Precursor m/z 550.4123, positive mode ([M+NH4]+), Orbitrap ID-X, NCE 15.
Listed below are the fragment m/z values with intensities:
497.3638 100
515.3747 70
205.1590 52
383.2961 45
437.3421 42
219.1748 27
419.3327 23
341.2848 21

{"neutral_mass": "532.3764", "precursor_ion": "C32H56NO6+", "fragments": "515.3747 C32H51O5+; 497.3638 C32H49O4+; 205.1590 C14H21O+", "formula": "C32H52O6", "rdbe": "7", "class": "Lipids and lipid-like molecules > Prenol lipids > Triterpenoids", "groups": "ester; ketone; alcohol; steroid-type tetracycle", "smiles": "CC(=O)OC(C(O)CC(C)C1=C2CC(O)C3C4(C)CCC(=O)C(C)(C)C4CCC3(C)C2(C)CC1)C(C)(C)O", "name": "alisol A 24-acetate", "main_family": "Alismataceae"}
